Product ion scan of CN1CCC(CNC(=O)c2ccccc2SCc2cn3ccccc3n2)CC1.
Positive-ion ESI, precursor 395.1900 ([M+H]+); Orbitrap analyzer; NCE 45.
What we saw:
{"moz": [112.1117, 131.0600, 132.0679, 267.0588], "height": [18, 100, 3, 10], "annotation": ["C7H14N+", "C8H7N2+", "C8H8N2+", "C15H11N2OS+"]}
